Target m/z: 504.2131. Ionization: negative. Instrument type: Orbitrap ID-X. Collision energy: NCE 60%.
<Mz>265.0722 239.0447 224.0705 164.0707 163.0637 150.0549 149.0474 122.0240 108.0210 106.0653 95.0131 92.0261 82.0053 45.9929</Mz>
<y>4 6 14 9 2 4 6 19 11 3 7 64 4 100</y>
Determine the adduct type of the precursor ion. [M-H]-. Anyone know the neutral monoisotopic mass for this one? 505.2213. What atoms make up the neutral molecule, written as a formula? C28H31N3O6. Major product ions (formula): 224.0705 C14H10NO2-; 164.0707 C9H10NO2-; 122.0240 C6H4NO2-; 95.0131 C5H3O2-; 45.9929 NO2-. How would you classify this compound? Benzylpiperidines. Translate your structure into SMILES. C1CC(OC(=O)C2=C(C)NC(C)=C(C(=O)OC)C2c2cccc([N+](=O)[O-])c2)CN(Cc2ccccc2)C1. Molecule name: Benidipine.
